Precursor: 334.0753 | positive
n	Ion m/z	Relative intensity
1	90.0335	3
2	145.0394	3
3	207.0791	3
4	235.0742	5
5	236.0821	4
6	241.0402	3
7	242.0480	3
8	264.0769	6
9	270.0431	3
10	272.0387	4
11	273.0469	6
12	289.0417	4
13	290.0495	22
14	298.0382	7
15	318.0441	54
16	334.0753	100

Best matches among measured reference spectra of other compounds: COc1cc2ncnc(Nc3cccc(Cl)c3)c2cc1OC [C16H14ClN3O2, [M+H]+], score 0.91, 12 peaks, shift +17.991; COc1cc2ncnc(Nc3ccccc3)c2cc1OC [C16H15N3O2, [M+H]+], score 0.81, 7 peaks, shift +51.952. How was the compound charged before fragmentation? [M+H]+. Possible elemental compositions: C16H13ClFN3O2 (0.0 ppm), C18H17Cl2NO (-2.1 ppm), C10H14F3NO8 (+2.6 ppm), C8H20ClN5O3S2 (-4.8 ppm); 37 CHNOPSFCl formulas within 5 ppm. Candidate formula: C16H13ClFN3O2. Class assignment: Benzodiazines. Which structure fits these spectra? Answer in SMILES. COc1cc2ncnc(Nc3ccc(Cl)cc3F)c2cc1OC. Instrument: Orbitrap ID-X, MSn scans merged into one pseudo-MS2. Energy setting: NCE 20/40/60 merged.
